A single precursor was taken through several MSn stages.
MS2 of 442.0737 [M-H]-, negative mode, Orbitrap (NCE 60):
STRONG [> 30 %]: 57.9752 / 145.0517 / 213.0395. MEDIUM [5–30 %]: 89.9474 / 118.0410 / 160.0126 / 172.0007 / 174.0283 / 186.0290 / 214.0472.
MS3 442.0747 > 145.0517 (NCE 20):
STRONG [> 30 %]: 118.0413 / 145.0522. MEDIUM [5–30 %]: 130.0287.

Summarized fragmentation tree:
C16H15F3N7OS2- -(C9H10F3N3OS2)-> C7H5N4-
Q: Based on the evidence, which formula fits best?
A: C16H16F3N7OS2
Q: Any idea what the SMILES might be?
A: CCC(=O)N(c1nnc(Sc2nn3c(C(F)(F)F)nnc3c(C)c2C)s1)C1CC1
